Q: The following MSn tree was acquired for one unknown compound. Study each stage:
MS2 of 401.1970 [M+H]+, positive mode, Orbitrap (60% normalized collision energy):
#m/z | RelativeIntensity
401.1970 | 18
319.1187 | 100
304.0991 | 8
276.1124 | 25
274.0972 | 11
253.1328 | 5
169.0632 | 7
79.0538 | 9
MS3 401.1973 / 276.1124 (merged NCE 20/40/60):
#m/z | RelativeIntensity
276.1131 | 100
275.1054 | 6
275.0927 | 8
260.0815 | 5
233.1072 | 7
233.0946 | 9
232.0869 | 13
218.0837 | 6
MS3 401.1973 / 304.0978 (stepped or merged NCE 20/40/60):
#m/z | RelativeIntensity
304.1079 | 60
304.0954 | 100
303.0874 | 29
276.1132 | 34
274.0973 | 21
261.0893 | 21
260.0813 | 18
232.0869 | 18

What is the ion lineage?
C24H25N4O2+, minus C7H11NO gives C17H14N3O+
Candidate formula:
C24H24N4O2
Please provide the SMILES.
Cc1ccc(-n2[nH]c3c(cnc4ccc(C(=O)NC5CCCCC5)cc43)c2=O)cc1
